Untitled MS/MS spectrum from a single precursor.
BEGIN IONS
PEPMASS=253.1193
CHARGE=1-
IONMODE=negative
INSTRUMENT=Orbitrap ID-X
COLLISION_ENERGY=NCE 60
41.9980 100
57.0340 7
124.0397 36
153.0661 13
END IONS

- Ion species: [M-H]-
- Empirical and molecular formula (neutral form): C12H18N2O4
- Deduced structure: CC(C)(C)OC(=O)N1CC2(CC(=O)CC(=O)N2)C1
